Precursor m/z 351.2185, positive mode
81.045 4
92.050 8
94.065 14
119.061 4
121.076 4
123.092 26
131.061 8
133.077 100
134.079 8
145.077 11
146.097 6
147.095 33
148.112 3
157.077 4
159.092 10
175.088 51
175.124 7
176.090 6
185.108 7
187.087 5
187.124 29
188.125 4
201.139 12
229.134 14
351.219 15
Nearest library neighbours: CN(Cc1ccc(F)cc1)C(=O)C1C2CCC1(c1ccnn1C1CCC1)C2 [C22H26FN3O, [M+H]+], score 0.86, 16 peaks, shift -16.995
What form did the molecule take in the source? [M+H]+
Molecular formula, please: C21H26N4O
Assigned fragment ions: 229.134 C14H17N2O+; 201.139 C13H17N2+; 187.124 C12H15N2+; 175.088 C10H11N2O+; 145.077 C9H9N2+; 133.077 C8H9N2+; 123.092 C7H11N2+; 94.065 C6H8N+
Write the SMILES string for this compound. CN(Cc1cccnc1)C(=O)C1C2CCC1(c1ccnn1C1CCC1)C2
Instrument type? Bruker timsTOF Pro 2
Collision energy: 40 eV
Collision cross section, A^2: 182.3
